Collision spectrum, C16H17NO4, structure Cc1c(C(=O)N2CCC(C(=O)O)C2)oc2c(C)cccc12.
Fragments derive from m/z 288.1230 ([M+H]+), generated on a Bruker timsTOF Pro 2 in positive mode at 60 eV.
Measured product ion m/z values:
- [91.055]=58
- [102.047]=4
- [115.055]=100
- [117.071]=57
- [127.055]=4
- [128.063]=8
- [145.066]=6
- [173.061]=28
